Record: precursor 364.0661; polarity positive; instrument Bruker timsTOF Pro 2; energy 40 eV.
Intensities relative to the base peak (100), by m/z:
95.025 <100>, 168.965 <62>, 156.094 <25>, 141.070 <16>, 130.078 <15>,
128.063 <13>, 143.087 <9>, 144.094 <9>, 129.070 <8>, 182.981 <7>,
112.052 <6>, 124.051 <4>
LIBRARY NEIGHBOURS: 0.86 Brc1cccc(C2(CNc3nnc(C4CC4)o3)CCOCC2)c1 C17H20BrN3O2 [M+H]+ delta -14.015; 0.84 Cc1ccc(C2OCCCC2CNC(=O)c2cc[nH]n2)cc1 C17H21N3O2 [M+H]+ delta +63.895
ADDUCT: [M+H]+
NEUTRAL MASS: 363.0582
FORMULA: C16H18BrN3O2
PRECURSOR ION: C16H19BrN3O2+
FRAGMENTS: 168.965 C7H6Br+; 156.094 C12H12+; 141.070 C11H9+; 130.078 C10H10+; 95.025 C4H3N2O+
GROUPS: amide; benzene ring; pyrazole; aryl bromide
SMILES: O=C(NCC1(c2cccc(Br)c2)CCOCC1)c1cc[nH]n1
